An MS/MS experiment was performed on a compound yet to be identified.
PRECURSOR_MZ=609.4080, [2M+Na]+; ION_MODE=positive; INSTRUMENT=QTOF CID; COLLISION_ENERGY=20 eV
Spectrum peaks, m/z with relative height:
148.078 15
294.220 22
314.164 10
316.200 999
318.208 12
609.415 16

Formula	C16H27N3O2
Name	3-hydroxy-5,5-dimethyl-1-{1-methyl-1H,4H,5H,6H,7H,8H-pyrazolo[4,3-c]azepin-5-yl}hexan-1-one
Smiles	Cn1ncc2c1CCCN(C(=O)CC(O)CC(C)(C)C)C2
